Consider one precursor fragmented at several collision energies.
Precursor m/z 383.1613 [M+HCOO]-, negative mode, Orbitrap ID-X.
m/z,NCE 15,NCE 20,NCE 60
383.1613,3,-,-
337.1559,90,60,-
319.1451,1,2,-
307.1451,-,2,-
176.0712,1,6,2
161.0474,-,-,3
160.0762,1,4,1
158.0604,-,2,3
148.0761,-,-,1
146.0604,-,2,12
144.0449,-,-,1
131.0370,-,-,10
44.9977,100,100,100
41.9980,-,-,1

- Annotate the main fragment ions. 337.1559 C20H21N2O3-, 146.0604 C9H8NO-
- Anyone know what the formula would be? C20H22N2O3
- SMILES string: c1ccc(C(=O)NC)cc1CCNC(=O)c1cccc2c1CCOC2
